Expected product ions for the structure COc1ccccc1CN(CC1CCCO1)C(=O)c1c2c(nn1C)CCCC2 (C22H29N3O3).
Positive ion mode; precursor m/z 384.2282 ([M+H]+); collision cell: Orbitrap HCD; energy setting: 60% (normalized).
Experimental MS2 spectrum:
+++ (above 30% of base peak): 91.0541, 109.0647, 121.0648 | ++ (5-30%): 65.0385, 93.0698, 107.0491, 119.0604, 163.0867 | + (below 5%): 95.0491
